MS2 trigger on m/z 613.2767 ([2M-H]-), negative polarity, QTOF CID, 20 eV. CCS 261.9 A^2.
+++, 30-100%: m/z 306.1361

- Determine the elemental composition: C16H21NO5
- Note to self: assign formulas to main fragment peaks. 306.1361 C16H20NO5-
